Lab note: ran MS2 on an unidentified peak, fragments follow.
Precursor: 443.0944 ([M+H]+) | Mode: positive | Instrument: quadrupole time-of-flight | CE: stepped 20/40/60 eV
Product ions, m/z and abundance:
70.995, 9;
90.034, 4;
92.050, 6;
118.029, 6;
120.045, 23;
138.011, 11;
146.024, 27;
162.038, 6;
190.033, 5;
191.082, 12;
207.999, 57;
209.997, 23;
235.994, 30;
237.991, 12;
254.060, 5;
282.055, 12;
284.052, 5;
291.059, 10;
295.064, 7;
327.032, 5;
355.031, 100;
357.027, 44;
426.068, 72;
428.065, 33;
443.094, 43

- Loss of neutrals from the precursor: H3N (ammonia) to 426.068
- Formula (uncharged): C21H19ClN4O3S
- Proposed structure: c1sc(-c2ccccc2Cl)nc1CC(=O)Nc1cccc(C(=O)NCCC(N)=O)c1
